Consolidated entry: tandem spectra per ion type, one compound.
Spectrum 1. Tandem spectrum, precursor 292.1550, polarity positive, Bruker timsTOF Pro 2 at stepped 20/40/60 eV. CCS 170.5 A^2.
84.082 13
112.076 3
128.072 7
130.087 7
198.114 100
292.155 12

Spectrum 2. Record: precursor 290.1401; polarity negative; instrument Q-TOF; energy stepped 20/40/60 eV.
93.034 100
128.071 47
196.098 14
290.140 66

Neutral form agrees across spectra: 291.1477 from 292.1550 as [M+H]+; 291.1474 from 290.1401 as [M-H]-.
Q: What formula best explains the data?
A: C16H21NO4
Q: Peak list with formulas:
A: from the [M-H]- precursor, 196.098 C10H14NO3-; 128.071 C6H10NO2-; 93.034 C6H5O-
Q: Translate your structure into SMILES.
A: OC(=O)C1(C)CCN(C(=O)CCCOc2ccccc2)C1
Q: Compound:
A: 3-methyl-1-(4-phenoxybutanoyl)pyrrolidine-3-carboxylic acid
